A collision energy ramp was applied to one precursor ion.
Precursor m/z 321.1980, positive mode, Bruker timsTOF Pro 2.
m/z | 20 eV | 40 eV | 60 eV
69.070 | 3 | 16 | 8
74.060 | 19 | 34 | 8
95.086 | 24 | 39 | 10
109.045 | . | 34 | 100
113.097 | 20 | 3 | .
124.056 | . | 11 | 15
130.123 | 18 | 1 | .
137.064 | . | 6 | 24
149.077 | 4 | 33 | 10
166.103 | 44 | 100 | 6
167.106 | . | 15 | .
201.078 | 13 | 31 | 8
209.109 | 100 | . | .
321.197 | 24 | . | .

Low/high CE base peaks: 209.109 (C11H14FN2O+) / 109.045 (C7H6F+).
adduct: [M+H]+
fragments: 209.109 C11H14FN2O+, 166.103 C10H13FN+, 149.077 C10H10F+, 137.064 C8H8FN+, 130.123 C7H16NO+, 113.097 C7H13O+, 109.045 C7H6F+, 95.086 C7H11+
formula: C18H25FN2O2
smiles: CC1(C)CC(NC(=O)NCC2(c3ccc(F)cc3)CC2)CCO1
